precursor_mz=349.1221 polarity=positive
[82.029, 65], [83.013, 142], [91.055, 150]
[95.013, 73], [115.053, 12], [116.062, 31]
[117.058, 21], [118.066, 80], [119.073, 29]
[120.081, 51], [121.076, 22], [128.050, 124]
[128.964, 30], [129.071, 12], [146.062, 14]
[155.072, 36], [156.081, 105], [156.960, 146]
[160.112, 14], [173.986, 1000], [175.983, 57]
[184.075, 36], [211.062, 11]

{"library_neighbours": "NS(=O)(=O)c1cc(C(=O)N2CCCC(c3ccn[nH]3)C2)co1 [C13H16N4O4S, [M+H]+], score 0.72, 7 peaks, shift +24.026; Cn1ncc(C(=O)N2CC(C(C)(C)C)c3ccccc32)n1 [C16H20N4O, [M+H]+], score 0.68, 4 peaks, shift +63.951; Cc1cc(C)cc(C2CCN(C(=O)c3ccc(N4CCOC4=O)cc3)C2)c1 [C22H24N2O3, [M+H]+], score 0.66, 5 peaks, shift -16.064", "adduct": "[M+H]+", "formula": "C17H20N2O4S", "fragments": "173.986 C5H4NO4S+, 156.960 C5HO4S+, 156.081 C11H10N+, 128.050 C9H6N+, 118.066 C8H8N+, 95.013 C5H3O2+, 91.055 C7H7+, 82.029 C4H4NO+", "smiles": "CC(C)(C)c1ccc2c(c1)CCN2C(=O)c1coc(S(N)(=O)=O)c1", "name": "4-(5-tert-butyl-2,3-dihydro-1H-indole-1-carbonyl)furan-2-sulfonamide", "instrument": "Bruker timsTOF Pro 2", "collision_energy": "60 eV", "ccs": "192.7"}
